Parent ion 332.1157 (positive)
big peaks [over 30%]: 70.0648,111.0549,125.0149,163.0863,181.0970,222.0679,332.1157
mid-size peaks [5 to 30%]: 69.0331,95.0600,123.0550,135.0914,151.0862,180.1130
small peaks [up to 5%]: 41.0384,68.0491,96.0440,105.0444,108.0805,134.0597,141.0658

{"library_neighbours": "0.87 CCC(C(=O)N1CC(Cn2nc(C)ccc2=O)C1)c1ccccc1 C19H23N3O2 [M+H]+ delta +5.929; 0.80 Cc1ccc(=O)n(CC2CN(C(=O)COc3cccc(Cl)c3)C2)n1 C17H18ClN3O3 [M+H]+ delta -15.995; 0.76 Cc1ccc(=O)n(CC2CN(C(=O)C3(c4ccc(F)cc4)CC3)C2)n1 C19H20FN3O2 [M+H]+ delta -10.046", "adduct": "[M+H]+", "candidate_formulas": "C17H18ClN3O2 (-1.0 ppm), C11H19F2NO8 (+1.7 ppm), C13H16F3N5S (+1.7 ppm), C15H22FNO2S2 (+2.5 ppm), C13H19FN3O4P (-3.9 ppm); 24 CHNOPSFCl formulas within 5 ppm", "formula": "C17H18ClN3O2", "fragments": "163.0863 C9H11N2O+; 125.0149 C7H6Cl+; 70.0648 C4H8N+", "diagnostic_ions": "125.0149 = chlorobenzyl", "smiles": "Cc1ccc(=O)n(CC2CN(C(=O)Cc3ccc(Cl)cc3)C2)n1", "instrument": "Orbitrap ID-X", "collision_energy": "merged NCE 20/30/60"}
